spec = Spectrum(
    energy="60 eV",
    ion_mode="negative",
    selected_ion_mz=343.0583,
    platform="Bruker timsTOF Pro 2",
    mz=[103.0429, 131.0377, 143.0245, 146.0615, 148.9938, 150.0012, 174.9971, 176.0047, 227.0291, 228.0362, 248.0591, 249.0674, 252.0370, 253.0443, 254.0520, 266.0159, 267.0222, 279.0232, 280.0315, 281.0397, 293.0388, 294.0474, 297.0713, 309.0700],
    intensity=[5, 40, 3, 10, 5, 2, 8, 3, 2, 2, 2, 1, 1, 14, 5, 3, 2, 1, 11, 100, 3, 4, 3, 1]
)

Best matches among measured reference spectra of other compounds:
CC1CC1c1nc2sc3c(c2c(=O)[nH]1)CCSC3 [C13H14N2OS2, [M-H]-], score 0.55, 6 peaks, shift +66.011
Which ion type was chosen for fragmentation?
[M-H]-
Determine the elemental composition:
C17H16N2O2S2
How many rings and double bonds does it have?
11
Substructure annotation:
methoxy, thioether, benzene ring, thiophene, pyrimidine
SMILES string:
COc1cccc(Cc2nc3sc4c(c3c(=O)[nH]2)CCSC4)c1
Molecule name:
5-[(3-methoxyphenyl)methyl]-8,11-dithia-4,6-diazatricyclo[7.4.0.0,2,7]trideca-1(9),2(7),5-trien-3-one
